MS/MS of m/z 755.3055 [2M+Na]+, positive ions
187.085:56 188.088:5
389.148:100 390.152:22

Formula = C21H22N2O4
Fragments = 187.085 C9H12N2NaO+
Smiles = CC(=O)N(C)c1cccc(NC(=O)CC2(C(=O)O)Cc3ccccc3C2)c1
Instrument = Bruker timsTOF Pro 2
Collision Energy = 60 eV
Ccs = 269.7
